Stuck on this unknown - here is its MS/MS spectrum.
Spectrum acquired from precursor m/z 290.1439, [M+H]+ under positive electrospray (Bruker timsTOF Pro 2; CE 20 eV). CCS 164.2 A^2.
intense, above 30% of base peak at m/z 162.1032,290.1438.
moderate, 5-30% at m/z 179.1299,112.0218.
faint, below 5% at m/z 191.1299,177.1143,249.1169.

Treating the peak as [M+H]+ leaves a neutral of 290.1439 - 1.0073 = 289.1366 Da.
My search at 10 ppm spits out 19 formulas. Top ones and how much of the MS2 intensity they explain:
C9H22F2N3O3P -0.2 ppm, 100%
C8H18F3N5O3 +1.6 ppm, 100%
C14H19N5S +1.8 ppm, 100%
C11H17F2N5O2 +5.5 ppm, 100%
C13H23NO4S +6.4 ppm, 100%
Result: C14H19N5S (+1.8 ppm, RDBE 8). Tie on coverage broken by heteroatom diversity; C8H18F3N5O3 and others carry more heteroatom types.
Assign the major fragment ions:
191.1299 C10H15N4+, loss of C4H5NS
179.1299 C9H15N4+, loss of C5H5NS
162.1032 C9H12N3+, loss of C5H8N2S
112.0218 C5H6NS+, loss of C9H14N4
The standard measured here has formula C14H19N5S and structure C(NCC1CCCN1c1cccnn1)c1cnc(C)s1.
